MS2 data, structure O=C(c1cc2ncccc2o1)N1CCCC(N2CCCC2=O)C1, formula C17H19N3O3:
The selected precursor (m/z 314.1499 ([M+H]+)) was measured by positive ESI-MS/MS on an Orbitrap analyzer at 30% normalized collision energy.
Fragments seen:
# m/z (Th);height;Annotation
98.0597;412;C5H8NO+
110.0597;87;C6H8NO+
146.0233;954;C8H4NO2+
151.1228;361;C9H15N2+
152.1067;128;C9H14NO+
175.0501;244;C9H7N2O2+
195.1127;634;C10H15N2O2+
229.0970;999;C13H13N2O2+
314.1500;646;C17H20N3O3+
